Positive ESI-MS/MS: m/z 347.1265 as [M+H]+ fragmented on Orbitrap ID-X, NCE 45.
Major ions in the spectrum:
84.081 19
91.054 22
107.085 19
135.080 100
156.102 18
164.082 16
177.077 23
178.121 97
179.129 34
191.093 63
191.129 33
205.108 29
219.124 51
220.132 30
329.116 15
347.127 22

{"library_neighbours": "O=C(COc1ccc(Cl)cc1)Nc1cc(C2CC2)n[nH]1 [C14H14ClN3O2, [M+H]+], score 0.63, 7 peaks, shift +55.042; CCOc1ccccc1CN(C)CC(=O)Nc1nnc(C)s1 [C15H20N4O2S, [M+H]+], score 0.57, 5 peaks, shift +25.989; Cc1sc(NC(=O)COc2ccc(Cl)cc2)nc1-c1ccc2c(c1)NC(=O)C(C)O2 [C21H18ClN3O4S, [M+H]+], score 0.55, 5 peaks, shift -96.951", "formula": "C17H19ClN4O2", "smiles": "O(CC(=O)Nc1cc(N2CCCCC2)ncn1)c1ccc(Cl)cc1"}
